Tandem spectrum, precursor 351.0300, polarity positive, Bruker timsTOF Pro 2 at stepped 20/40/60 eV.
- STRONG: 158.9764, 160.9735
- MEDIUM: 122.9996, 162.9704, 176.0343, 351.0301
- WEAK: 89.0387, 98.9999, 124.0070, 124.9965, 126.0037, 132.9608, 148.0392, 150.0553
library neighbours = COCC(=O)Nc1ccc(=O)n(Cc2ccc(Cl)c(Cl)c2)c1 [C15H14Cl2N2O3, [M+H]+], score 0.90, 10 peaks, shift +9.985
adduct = [M+H]+
candidate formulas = C16H12Cl2N2O3 (+0.6 ppm), C9H5F3N6O6 (+1.3 ppm), C12H12F6OS2 (-1.9 ppm), C18H2F4N4 (+3.3 ppm); 147 CHNOPSFCl formulas within 10 ppm
formula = C16H12Cl2N2O3
fragments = 176.0343 C9H6NO3+, 158.9764 C7H5Cl2+, 124.0070 C7H5Cl+, 122.9996 C7H4Cl+
rdbe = 11
smiles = O=C1COc2ccc(C(=O)NCc3ccc(Cl)cc3Cl)cc2N1
